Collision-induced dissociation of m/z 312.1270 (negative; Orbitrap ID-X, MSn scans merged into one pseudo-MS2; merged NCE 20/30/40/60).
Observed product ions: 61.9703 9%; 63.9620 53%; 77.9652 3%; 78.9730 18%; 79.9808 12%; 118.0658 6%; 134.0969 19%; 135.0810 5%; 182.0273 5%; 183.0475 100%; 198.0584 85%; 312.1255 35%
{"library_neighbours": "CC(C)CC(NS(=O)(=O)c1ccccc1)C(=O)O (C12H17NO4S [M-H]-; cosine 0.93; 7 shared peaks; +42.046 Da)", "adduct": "[M-H]-", "formula": "C15H23NO4S", "smiles": "CCCCC(NS(=O)(=O)c1ccc(C(C)C)cc1)C(=O)O"}
